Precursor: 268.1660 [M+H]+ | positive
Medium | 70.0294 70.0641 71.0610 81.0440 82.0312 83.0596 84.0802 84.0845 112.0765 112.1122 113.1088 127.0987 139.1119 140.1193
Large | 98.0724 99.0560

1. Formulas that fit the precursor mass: C13H21N3O3 (+1.6 ppm), C10H22FN3O4 (-2.7 ppm), C7H22N7O2P (+5.5 ppm), C11H18FN7 (-7.7 ppm); 10 CHNOPSFCl formulas within 10 ppm
2. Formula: C13H21N3O3
3. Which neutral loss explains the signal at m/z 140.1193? C6H8O3
4. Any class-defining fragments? 70.0641 = pyrrolinium (proline/pyrrolidine immonium)
5. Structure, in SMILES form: CC(C)N1CCC(n2nc(C(C)(C)C)oc2=O)C1=O
6. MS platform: Bruker timsTOF Pro 2
7. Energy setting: 60 eV
8. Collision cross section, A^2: 165.0
